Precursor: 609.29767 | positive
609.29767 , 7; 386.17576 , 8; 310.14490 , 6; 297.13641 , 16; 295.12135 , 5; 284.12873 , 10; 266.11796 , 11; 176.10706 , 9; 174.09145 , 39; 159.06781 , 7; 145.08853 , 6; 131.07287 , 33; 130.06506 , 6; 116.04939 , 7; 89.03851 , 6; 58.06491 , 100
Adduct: [M]+
Formula: C37H41N2O6+
Diagnostic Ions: 58.06491 = dimethyliminium
Class: Organic oxygen compounds > Organooxygen compounds > Ethers
Smiles: COc1cc2c3cc1Oc1cc(ccc1O)CC1c4c(cc(OC)c(O)c4Oc4ccc(cc4)CC3N(C)CC2)CC[N+]1(C)C
Name: tubocurarine chloride
Instrument: Orbitrap ID-X, MSn scans merged into one pseudo-MS2
Collision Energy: merged NCE 20/40/45/60
